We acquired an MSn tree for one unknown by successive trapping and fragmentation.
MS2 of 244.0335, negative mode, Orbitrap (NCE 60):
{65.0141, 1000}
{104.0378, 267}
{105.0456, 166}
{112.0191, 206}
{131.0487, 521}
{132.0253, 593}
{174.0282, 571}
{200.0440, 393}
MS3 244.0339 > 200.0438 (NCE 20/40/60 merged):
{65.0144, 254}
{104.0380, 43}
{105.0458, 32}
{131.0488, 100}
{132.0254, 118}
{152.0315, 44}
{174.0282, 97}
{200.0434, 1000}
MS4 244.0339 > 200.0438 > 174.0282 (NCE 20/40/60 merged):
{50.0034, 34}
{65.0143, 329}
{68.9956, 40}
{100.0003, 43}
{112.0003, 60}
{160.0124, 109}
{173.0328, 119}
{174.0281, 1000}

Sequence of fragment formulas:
C9H5F3N3O2- -(CO2)-> C8H5F3N3- -(C2H2)-> C6H3F3N3-
Adduct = [M-H]-
Formula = C9H6F3N3O2
Smiles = Cc1cc(C(=O)O)n2nc(C(F)(F)F)cc2n1
